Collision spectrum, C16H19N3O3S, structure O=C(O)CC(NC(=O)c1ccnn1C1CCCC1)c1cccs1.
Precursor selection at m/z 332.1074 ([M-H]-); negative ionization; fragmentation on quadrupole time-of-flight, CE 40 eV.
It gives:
30-100%: m/z 67.0293; 178.0985
5-30%: m/z 67.0329; 82.9971; 108.0828; 108.0868; 109.0098; 109.0134; 135.0967; 152.9995; 254.1294
0-5%: m/z 109.0200
